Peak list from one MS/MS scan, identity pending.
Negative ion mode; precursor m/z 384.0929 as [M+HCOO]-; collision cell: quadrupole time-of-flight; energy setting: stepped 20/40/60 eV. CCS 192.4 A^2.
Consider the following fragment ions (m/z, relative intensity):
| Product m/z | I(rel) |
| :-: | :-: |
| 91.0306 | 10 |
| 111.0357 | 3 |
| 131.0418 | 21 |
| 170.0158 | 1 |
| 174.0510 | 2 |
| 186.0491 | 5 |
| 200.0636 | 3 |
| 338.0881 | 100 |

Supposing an [M+HCOO]- ion, M works out to 384.0929 - 44.9982 = 339.0947 Da.
Elemental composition C16H16ClF2N3O (-0.9 ppm, RDBE 9), picked from 74 formulas within 10 ppm.
Diagnostic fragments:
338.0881 C16H15ClF2N3O-, loss of formic acid from the adduct (CH2O2)
131.0418 C5H5F2N2-, loss of C12H12ClNO3
111.0357 C5H4FN2-, loss of C12H13ClFNO3
91.0306 C5H3N2-, loss of C12H14ClF2NO3
Output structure Cn1cc(C(=O)NC2CC(c3ccccc3Cl)C2)c(C(F)F)n1, formula C16H16ClF2N3O.
